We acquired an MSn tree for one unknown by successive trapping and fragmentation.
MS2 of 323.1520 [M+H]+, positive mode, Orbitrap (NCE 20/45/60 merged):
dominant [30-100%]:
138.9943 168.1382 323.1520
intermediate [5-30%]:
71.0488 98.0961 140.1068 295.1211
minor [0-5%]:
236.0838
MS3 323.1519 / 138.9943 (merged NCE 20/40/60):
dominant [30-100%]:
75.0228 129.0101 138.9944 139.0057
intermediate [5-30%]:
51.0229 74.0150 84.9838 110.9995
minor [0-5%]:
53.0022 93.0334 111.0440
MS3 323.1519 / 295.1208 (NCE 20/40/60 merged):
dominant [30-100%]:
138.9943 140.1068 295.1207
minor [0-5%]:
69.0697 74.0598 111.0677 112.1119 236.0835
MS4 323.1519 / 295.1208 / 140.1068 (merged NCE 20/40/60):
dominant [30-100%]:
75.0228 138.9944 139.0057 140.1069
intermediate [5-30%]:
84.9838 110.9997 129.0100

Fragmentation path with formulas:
C17H24ClN2O2+, minus C10H20N2O gives C7H4ClO+
C17H24ClN2O2+, minus C2H4 gives C15H20ClN2O2+, minus C7H6ClNO gives C8H14NO+
Q: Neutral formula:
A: C17H23ClN2O2
Q: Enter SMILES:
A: O=C(NCC1CCN(C2CCOC2)CC1)c1ccccc1Cl
